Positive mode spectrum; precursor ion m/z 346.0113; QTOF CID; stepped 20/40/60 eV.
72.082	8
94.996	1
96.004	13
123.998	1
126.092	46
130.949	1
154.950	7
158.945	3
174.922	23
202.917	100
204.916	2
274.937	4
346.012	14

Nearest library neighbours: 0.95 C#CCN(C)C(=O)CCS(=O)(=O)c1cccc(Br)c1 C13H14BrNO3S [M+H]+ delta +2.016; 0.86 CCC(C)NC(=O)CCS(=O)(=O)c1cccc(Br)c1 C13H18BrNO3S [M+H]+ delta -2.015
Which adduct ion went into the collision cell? [M+H]+
Which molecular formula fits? C13H16BrNO3S
What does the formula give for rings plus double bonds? 6
Suggested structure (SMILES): C=C(C)CNC(=O)CCS(=O)(=O)c1cccc(Br)c1
